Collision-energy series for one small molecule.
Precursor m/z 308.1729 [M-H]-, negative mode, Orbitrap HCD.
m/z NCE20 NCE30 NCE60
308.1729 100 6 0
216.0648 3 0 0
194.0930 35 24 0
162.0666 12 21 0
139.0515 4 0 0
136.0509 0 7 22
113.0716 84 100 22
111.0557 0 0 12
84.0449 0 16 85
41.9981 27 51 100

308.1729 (C14H22N5O3-) rules the low-energy spectrum, and 41.9981 (CNO-) rules the high-energy one.
fragments	194.0930 C9H12N3O2-, 162.0666 C8H8N3O-, 136.0509 C6H6N3O-, 113.0716 C5H9N2O-, 111.0557 C5H7N2O-, 84.0449 C4H6NO-, 41.9981 CNO-
formula	C14H23N5O3
smiles	COCCn1nc(C)c(NC(=O)N2CCNC(=O)C2C)c1C
